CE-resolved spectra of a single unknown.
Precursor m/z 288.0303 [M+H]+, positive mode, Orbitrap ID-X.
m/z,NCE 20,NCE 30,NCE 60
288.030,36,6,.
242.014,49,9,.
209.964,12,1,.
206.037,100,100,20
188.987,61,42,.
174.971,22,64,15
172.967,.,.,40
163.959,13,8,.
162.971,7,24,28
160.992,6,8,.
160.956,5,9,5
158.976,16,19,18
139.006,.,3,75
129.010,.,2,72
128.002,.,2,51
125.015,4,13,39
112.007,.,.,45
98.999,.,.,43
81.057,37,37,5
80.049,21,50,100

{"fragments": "188.987 C8H7Cl2O+; 174.971 C7H5Cl2O+; 162.971 C6H5Cl2O+; 158.976 C7H5Cl2+; 129.010 C6H6ClO+; 125.015 C7H6Cl+; 112.007 C6H5Cl+; 98.999 C5H4Cl+", "formula": "C11H11Cl2N3O2", "smiles": "OCc1cn(CCOc2c(Cl)cccc2Cl)nn1"}
